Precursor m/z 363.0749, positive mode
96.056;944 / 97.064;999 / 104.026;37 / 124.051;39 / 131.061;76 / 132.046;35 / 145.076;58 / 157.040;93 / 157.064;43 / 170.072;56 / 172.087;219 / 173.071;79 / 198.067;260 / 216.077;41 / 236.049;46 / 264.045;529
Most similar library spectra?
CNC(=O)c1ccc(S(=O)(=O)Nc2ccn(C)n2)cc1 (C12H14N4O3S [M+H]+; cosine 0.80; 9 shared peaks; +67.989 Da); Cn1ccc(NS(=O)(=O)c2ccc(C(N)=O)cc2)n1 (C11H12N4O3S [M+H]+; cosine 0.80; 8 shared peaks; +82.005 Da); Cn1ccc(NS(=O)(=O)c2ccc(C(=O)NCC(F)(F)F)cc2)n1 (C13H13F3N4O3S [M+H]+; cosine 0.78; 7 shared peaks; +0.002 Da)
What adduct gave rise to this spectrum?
[M+H]+
Monoisotopic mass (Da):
362.0660
Possible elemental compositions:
C12H16Cl2N6O3 (+4.2 ppm), C13H13F3N4O3S (+4.4 ppm), C10H20ClFN4O3S2 (+7.4 ppm), C14H16ClF5O3 (-8.8 ppm); 143 CHNOPSFCl formulas within 10 ppm
Formula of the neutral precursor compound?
C13H13F3N4O3S
What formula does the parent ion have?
C13H14F3N4O3S+
Identify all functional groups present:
amide; sulfonamide; benzene ring; pyrazole; trifluoromethyl
Can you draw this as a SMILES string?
Cn1ccc(NS(=O)(=O)c2cccc(C(=O)NCC(F)(F)F)c2)n1
Name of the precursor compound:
3-[(1-methyl-1H-pyrazol-3-yl)sulfamoyl]-N-(2,2,2-trifluoroethyl)benzamide
MS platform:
Bruker timsTOF Pro 2
CE:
40 eV
